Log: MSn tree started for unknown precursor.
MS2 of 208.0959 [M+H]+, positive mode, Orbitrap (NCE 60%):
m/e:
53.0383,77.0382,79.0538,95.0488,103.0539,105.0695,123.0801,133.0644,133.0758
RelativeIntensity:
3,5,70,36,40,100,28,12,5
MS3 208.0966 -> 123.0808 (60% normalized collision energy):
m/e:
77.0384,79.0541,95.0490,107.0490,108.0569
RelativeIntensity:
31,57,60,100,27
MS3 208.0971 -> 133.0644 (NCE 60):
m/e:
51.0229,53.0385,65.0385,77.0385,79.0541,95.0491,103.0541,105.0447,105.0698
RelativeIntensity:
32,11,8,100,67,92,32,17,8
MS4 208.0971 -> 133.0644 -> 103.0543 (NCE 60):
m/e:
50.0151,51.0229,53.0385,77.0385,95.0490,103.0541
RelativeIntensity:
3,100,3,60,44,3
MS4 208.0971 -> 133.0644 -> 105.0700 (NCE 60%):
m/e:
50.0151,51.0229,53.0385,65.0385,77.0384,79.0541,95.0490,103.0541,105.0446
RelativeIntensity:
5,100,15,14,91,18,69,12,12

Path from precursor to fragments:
C11H14NO3+ -(C2H5NO2)-> C9H9O+ -(CH2O)-> C8H7+
C11H14NO3+ -(C2H5NO2)-> C9H9O+ -(CO)-> C8H9+
Question: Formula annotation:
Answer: C11H13NO3
Question: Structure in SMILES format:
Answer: Cc1cc(C)cc(C(=O)NCC(=O)O)c1
Question: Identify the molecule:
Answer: 3,5-dimethylbenzoic acid glycine
